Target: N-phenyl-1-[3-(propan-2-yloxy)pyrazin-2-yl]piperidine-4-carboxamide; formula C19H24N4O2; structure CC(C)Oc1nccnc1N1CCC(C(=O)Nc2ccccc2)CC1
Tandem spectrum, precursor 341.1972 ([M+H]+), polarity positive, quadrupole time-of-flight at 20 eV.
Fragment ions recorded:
m=124.0507 h=35 C5H6N3O+ | m=178.0981 h=172 C9H12N3O+ | m=206.0930 h=840 C10H12N3O2+ | m=220.1453 h=121 C12H18N3O+ | m=248.1399 h=784 C13H18N3O2+ | m=299.1507 h=381 C16H19N4O2+ | m=341.1981 h=1000 C19H25N4O2+
